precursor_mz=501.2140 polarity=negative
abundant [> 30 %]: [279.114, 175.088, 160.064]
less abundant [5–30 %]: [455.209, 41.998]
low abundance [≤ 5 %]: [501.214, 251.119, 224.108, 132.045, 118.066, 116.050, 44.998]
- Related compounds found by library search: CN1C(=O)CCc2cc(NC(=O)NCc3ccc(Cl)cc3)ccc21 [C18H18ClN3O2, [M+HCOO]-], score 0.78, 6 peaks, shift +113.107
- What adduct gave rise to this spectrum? [M+HCOO]-
- Exact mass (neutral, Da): 456.2161
- Formulas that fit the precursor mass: C27H28N4O3 (-0.8 ppm), C18H36N2O9S (+3.6 ppm), C15H32N6O10 (-4.8 ppm); 81 CHNOPSFCl formulas within 5 ppm
- Neutral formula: C27H28N4O3
- What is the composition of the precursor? C28H29N4O5-
- Label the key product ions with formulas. 455.209 C27H27N4O3-; 279.114 C17H15N2O2-; 175.088 C10H11N2O-; 160.064 C9H8N2O-; 41.998 CNO-
- Losses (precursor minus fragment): CH2O2 (formic acid from the adduct) to 455.209
- Molecular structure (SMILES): Cc1ccc(CNC(=O)c2cccc(CNC(=O)Nc3ccc4c(c3)CCC(=O)N4C)c2)cc1
- Instrument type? Orbitrap ID-X, MSn scans merged into one pseudo-MS2
- Energy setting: stepped or merged NCE 15/20/40/60
